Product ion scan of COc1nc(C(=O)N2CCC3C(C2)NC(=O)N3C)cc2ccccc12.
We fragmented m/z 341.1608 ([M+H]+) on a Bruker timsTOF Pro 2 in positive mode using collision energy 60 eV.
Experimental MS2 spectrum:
89.0388 3
115.0420 25
131.0492 2
143.0370 100
158.0603 43
